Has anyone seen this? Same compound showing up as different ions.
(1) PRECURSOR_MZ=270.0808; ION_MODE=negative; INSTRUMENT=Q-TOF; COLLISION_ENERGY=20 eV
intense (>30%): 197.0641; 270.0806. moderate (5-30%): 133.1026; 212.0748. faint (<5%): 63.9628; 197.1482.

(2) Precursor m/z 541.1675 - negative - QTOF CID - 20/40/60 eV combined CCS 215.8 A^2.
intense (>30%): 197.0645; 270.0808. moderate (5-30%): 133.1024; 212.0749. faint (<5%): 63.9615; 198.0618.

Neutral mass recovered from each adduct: 271.0881 from 270.0808 as [M-H]-; 271.0874 from 541.1675 as [2M-H]-.
{"formula": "C12H17NO4S", "fragments": "from the [2M-H]- precursor, 270.0808 C12H16NO4S-, 212.0749 C10H14NO2S-, 197.0645 C10H13O2S-, 133.1024 C10H13-", "smiles": "Cc1cc(C)c(C)c(S(=O)(=O)NCC(=O)O)c1C"}
